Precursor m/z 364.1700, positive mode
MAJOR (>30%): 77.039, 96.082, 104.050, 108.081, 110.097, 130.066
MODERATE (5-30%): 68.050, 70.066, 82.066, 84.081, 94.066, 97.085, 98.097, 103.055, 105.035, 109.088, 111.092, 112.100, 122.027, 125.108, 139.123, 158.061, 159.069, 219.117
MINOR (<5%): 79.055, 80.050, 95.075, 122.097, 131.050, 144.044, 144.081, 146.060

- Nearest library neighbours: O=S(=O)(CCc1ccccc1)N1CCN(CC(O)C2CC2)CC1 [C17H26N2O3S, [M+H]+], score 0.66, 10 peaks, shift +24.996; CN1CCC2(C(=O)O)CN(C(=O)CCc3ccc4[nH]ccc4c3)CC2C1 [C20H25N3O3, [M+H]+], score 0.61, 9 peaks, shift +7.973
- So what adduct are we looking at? [M+H]+
- Monoisotopic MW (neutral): 363.1617
- Molecular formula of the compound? C18H25N3O3S
- Annotate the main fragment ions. 130.066 C9H8N+; 110.097 C7H12N+; 96.082 C6H10N+
- List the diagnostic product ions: 77.039 = phenyl
- Resolved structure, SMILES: CN(CC1CCCN(Cc2cc(-c3ccccc3)no2)C1)S(C)(=O)=O
- MS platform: Bruker timsTOF Pro 2
- Energy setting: 60 eV
- CCS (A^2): 189.4
